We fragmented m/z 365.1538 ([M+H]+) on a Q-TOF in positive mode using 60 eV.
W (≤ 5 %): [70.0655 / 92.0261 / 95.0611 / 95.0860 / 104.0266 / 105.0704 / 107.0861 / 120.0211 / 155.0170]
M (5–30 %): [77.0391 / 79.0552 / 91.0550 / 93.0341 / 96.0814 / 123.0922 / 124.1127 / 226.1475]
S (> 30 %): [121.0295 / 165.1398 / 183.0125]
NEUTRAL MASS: 364.1457
CANDIDATE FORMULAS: C11H24N8O2S2 (+0.4 ppm), C18H24N2O4S (+2.3 ppm), C13H24F4N2O3S (+5.9 ppm); 89 CHNOPSFCl formulas within 10 ppm
FORMULA: C18H24N2O4S
PRECURSOR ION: C18H25N2O4S+
FRAGMENTS: 183.0125 C8H7O3S+, 165.1398 C10H17N2+, 124.1127 C8H14N+, 93.0341 C6H5O+, 79.0552 C6H7+
SMILES: CC(=O)N1CCCC1C1CCCN1C(=O)c1ccc(S(C)(=O)=O)cc1
